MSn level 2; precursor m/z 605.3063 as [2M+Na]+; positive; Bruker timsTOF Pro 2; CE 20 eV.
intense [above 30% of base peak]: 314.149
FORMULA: C15H21N3O3
